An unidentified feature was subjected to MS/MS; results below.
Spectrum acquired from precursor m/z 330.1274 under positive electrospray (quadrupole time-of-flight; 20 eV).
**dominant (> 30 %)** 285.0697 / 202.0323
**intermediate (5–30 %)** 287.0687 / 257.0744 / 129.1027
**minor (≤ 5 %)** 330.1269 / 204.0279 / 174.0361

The [M+H]+ assignment implies a neutral mass of 330.1274 - 1.0073 = 329.1201 Da.
Taking C17H19N3O2S from the 52 candidates at 10 ppm (+1.0 ppm error, RDBE 10).
Annotated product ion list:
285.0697 C15H13N2O2S+, loss of dimethylamine or ethylamine (C2H7N)
257.0744 C14H13N2OS+, loss of C3H7NO
202.0323 C11H8NOS+, loss of C6H12N2O
129.1027 C6H13N2O+, loss of C11H7NOS
Substructures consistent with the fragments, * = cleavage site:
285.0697 *C(=O)C1(NC(=O)Cc2nc(-c3ccccc3)cs2)CC1
257.0744 *C1(NC(=O)Cc2nc(-c3ccccc3)cs2)CC1
202.0323 *C(=O)Cc1nc(-c2ccccc2)cs1
129.1027 *NC1(C(=O)N(C)C)CC1
Identity: N,N-dimethyl-1-[2-(4-phenyl-1,3-thiazol-2-yl)acetamido]cyclopropane-1-carboxamide, C17H19N3O2S, structure CN(C)C(=O)C1(NC(=O)Cc2nc(-c3ccccc3)cs2)CC1.
